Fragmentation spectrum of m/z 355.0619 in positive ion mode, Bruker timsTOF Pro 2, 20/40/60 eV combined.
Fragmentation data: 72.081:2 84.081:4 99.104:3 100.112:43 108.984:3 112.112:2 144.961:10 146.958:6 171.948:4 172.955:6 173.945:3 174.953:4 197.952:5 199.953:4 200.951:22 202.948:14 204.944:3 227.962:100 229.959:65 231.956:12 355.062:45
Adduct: [M+H]+
Formula: C16H16Cl2N2O3
Smiles: C=C(C)CN(CC)C(=O)CN1C(=O)c2cc(Cl)c(Cl)cc2C1=O
Name: 2-(5,6-dichloro-1,3-dioxo-2,3-dihydro-1H-isoindol-2-yl)-N-ethyl-N-(2-methylprop-2-en-1-yl)acetamide
